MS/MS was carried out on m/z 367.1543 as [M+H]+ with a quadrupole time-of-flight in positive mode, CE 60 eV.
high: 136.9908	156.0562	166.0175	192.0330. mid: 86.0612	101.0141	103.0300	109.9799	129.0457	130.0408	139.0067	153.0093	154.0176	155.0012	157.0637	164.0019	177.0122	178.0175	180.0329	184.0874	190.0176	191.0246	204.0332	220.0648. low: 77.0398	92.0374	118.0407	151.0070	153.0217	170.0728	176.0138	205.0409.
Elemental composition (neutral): C17H23ClN4O3. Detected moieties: amide, aniline nitrogen, nitrile, pyridine, morpholine, aryl chloride. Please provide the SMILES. CN(C)C(=O)COCC1CN(c2ncc(C#N)cc2Cl)CC(C)(C)O1.
